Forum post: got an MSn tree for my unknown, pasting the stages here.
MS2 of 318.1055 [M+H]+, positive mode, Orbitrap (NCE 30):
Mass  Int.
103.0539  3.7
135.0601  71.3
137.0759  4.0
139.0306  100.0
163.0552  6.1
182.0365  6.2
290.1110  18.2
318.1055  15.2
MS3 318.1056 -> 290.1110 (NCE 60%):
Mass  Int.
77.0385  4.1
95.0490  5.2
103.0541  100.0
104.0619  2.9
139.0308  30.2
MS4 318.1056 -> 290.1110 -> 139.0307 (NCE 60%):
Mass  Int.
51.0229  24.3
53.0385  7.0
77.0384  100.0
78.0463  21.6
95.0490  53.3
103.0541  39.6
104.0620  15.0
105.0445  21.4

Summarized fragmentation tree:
C18H18ClFNO+ -(CO)-> C17H18ClFN+ -(C9H10FN)-> C8H8Cl+
Deduce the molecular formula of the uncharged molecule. C18H17ClFNO. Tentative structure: c1(Cl)ccc(CCNC(=O)C2(c3ccc(F)cc3)CC2)cc1.
